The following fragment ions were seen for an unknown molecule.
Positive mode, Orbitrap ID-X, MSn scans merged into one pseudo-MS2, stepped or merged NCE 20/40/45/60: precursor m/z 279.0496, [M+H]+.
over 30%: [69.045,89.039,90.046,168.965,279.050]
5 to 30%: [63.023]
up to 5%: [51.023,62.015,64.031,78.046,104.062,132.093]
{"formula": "C13H15BrN2", "name": "Heme Oxygenase-1-IN-1", "smiles": "c1cn(CCCCc2ccc(Br)cc2)cn1"}
